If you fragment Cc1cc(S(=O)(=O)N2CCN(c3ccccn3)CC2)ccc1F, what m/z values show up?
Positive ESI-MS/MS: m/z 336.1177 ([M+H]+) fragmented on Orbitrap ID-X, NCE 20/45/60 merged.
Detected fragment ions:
94.0521   3 "C5H6N2+"
95.0600   100 "C5H7N2+"
96.0440   3
107.0600   8 "C6H7N2+"
108.0678   3 "C6H8N2+"
119.0600   4 "C7H7N2+"
121.0756   7 "C7H9N2+"
133.0756   2 "C8H9N2+"
163.1103   2 "C9H13N3+"
336.1176   99 "C16H19FN3O2S+"
